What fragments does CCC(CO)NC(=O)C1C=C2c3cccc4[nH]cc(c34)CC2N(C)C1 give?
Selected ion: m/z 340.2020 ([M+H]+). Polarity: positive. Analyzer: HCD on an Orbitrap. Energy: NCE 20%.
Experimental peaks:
[340.202, 100]
[297.160, 61]
[208.076, 44]
[223.123, 35]
[197.107, 15]
[279.149, 7]
[251.118, 5]
[72.081, 4]
[269.128, 3]
[322.192, 3]
[225.103, 3]
[180.081, 2]
